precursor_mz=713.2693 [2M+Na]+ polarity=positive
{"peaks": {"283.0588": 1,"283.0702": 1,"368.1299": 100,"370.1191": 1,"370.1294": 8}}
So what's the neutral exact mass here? 345.1399. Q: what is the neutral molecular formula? C19H23NO3S. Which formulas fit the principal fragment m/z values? 368.1299 C19H23NNaO3S+. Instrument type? Bruker timsTOF Pro 2. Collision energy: 60 eV. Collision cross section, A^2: 259.6.
